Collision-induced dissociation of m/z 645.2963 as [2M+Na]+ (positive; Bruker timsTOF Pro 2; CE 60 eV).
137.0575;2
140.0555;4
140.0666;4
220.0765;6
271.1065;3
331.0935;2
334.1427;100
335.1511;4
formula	C16H22FNO4
fragments	334.1427 C16H22FNNaO4+, 220.0765 C12H11FNO2+, 140.0666 C5H11NNaO2+
rdbe	6
smiles	COc1ccc(CCC(=O)NC(C)(C)CCC(=O)O)cc1F
